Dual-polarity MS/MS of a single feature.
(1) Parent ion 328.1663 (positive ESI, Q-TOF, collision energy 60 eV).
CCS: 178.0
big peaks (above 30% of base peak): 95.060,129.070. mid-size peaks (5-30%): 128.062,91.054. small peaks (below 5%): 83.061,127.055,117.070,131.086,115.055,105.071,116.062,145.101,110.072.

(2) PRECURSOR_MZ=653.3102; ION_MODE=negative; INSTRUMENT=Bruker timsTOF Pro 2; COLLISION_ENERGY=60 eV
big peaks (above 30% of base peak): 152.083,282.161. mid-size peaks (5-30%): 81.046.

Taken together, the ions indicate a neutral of 327.1590 from 328.1663 as [M+H]+; 327.1587 from 653.3102 as [2M-H]-.
Formula: C18H21N3O3
Give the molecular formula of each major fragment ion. from the [2M-H]- precursor, 282.161 C17H20N3O-; 152.083 C7H10N3O-; 81.046 C4H5N2-
What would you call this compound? 2-(1-methyl-1H-pyrazol-5-yl)-2-[2-(1,2,3,4-tetrahydronaphthalen-2-yl)acetamido]acetic acid
Structure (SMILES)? Cn1nccc1C(NC(=O)CC1CCc2ccccc2C1)C(=O)O
